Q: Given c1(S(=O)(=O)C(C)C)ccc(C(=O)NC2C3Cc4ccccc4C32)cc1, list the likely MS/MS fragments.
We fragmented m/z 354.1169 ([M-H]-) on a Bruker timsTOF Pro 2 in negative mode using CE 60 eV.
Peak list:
strong (>30%): 115.0559 139.9946
medium (5-30%): 76.0318 107.0165 183.0485
weak (<5%): 63.9625
